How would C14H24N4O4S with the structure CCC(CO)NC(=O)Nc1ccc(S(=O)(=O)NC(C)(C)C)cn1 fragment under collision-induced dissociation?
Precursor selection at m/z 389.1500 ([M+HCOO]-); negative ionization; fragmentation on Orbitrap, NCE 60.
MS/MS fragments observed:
77.965 [2%]
93.045 [100%]
108.033 [8%]
120.012 [4%]
135.036 [4%]
156.000 [11%]
172.018 [4%]
228.081 [22%]
